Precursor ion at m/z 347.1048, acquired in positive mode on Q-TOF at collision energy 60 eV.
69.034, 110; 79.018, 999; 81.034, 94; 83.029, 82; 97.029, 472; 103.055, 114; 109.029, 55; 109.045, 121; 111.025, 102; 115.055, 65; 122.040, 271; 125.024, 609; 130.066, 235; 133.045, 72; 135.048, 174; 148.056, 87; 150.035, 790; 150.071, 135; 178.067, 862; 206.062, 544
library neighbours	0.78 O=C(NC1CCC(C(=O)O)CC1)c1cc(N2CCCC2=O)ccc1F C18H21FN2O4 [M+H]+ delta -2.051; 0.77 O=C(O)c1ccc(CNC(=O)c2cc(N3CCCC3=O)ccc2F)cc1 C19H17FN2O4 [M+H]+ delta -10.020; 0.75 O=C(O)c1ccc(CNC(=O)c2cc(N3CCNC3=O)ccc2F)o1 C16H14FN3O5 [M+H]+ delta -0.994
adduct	[M+H]+
neutral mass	346.0965
formula	C17H15FN2O5
fragments	178.067 C10H9FNO+, 150.035 C8H5FNO+, 79.018 C5H3O+
groups	carboxylic acid, amide, lactam, benzene ring, furan, aryl fluoride
smiles	O=C(O)c1ccc(CNC(=O)c2cc(N3CCCC3=O)ccc2F)o1
